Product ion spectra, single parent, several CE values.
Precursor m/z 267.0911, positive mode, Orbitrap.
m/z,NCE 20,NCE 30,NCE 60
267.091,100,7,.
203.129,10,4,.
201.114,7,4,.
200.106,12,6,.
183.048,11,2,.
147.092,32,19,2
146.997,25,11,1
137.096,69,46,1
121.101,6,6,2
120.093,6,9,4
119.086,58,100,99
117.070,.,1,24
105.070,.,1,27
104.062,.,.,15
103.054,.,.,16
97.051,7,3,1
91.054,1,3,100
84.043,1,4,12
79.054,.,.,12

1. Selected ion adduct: [M+H]+
2. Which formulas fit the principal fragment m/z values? 183.048 C9H11O2S+, 146.997 C2H3N4O2S+, 119.086 C9H11+, 117.070 C9H9+, 105.070 C8H9+, 104.062 C8H8+, 103.054 C8H7+, 84.043 C2H4N4+
3. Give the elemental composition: C11H14N4O2S
4. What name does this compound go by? 2,4,6-trimethyl-N-(1H-1,2,4-triazol-3-yl)benzene-1-sulfonamide
5. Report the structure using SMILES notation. Cc1cc(C)c(S(=O)(=O)Nc2ncn[nH]2)c(C)c1
